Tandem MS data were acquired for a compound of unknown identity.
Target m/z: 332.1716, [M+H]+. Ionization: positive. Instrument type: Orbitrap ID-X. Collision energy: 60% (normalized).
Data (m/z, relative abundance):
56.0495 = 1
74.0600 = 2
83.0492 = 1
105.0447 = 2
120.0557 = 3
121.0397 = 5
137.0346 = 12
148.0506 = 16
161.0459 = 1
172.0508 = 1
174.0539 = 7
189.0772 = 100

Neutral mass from [M+H]+: 332.1716 - 1.0073 = 331.1643 Da.
18 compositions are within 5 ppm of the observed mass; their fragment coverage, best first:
C16H21N5O3 -0.4 ppm, 100%
C16H29NO2S2 +1.1 ppm, 74%
C8H23ClFN9O2 -1.2 ppm, 69%
C12H25F3N3O2P +2.0 ppm, 69%
C10H22N9O2P +2.8 ppm, 32%
Since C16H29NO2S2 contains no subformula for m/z 137.0346, and C16H21N5O3 yields C6H5N2O2+, the latter is preferred.
The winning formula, C16H21N5O3, shows a -0.4 ppm deviation and RDBE 9.
Peak-by-peak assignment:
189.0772 C9H9N4O+, loss of C7H13NO2
137.0346 C6H5N2O2+, loss of C10H17N3O
121.0397 C6H5N2O+, loss of C10H17N3O2
Fragment-to-structure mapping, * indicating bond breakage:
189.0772 *C(=O)Nc1cnc2c(c1)c(C)nn2C
Confirmed: Cc1nn(C)c2ncc(NC(=O)N3CCOC4(CCOC4)C3)cc12 (C16H21N5O3).
